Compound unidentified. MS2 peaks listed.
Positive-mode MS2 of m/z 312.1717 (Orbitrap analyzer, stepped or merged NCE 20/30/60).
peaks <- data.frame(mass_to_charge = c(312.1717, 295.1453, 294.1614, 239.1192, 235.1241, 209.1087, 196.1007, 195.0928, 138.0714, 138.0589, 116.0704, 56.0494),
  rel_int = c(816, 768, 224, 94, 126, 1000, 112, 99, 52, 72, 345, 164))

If [M+H]+ is correct, the neutral compound is 312.1717 - 1.0073 = 311.1644 Da.
Formula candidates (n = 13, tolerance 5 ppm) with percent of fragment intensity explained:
C15H22FN3O3 -0.3 ppm, 100%
C16H26NO3P -2.0 ppm, 85%
C9H23FN7O2P +3.0 ppm, 66%
C8H19F2N9O2 +4.6 ppm, 66%
The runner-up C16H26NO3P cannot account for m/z 138.0714, which C15H22FN3O3 explains as C8H9FN+.
C15H22FN3O3 accounts for the largest share of fragment intensity and is selected (-0.3 ppm, RDBE 6).
Proposed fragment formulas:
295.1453 C15H20FN2O3+, loss of ammonia (H3N)
294.1614 C15H21FN3O2+, loss of water (H2O)
209.1087 C11H14FN2O+, loss of C4H9NO2
116.0704 C5H10NO2+, loss of C10H13FN2O
56.0494 C3H6N+, loss of C12H17FN2O3
Pieces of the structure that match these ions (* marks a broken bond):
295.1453 *CC(O)CN(C(C)=O)c1ccc(N2CCOCC2)c(F)c1
294.1614 *C(CN)CN(C(C)=O)c1ccc(N2CCOCC2)c(F)c1
116.0704 *CC(O)CN(*)C(C)=O
56.0494 *CC(*)CN
Answer: BL6BV7F8EG; C15H22FN3O3; CC(=O)N(CC(O)CN)c1ccc(N2CCOCC2)c(F)c1
